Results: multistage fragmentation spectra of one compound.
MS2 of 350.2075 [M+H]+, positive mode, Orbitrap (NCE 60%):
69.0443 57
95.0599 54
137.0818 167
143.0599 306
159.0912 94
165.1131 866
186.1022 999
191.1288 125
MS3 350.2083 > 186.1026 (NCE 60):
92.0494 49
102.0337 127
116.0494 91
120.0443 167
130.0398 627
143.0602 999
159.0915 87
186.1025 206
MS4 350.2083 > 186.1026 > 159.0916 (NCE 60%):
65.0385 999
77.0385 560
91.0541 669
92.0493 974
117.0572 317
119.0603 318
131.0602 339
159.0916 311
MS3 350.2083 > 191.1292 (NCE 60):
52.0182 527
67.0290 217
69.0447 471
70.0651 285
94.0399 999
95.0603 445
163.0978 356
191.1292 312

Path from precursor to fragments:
C19H24N7+ -(C8H12N4)-> C11H12N3+ -(CHN)-> C10H11N2+
C19H24N7+ -(C9H9N3)-> C10H15N4+
- Write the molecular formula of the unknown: C19H23N7
- Annotation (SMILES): CCNc1ccnc(N2CCN(c3nc4ccccc4nc3C)CC2)n1
- What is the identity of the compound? N-ethyl-2-[4-(3-methylquinoxalin-2-yl)piperazin-1-yl]pyrimidin-4-amine
